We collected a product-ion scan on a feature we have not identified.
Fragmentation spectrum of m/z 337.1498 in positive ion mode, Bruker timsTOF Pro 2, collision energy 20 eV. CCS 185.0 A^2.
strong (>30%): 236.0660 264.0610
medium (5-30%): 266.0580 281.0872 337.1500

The [M+H]+ assignment implies a neutral mass of 337.1498 - 1.0073 = 336.1425 Da.
Formula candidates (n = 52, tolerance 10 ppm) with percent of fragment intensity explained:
C10H21ClN8O3 0.0 ppm, 97%
C16H21FN4OS +1.5 ppm, 97%
C15H20N4O5 -2.5 ppm, 97%
C19H20N4S +4.9 ppm, 97%
C16H16N8O -6.5 ppm, 97%
Same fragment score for C16H21FN4OS and C15H20N4O5; reported formula C16H21FN4OS (error +1.5 ppm, RDBE 8).
Candidate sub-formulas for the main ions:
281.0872 C12H14FN4OS+, loss of butene (C4H8)
264.0610 C12H11FN3OS+, loss of C4H11N
236.0660 C11H11FN3S+, loss of C5H11NO
Substructure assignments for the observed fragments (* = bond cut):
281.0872 *NC(=O)CN(C)c1nnc(Cc2ccccc2F)s1
264.0610 *C(=O)CN(C)c1nnc(Cc2ccccc2F)s1
236.0660 *CN(C)c1nnc(Cc2ccccc2F)s1
Assigned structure c1(F)ccccc1Cc1nnc(N(C)CC(=O)NC(C)(C)C)s1; molecular formula C16H21FN4OS.
Isomeric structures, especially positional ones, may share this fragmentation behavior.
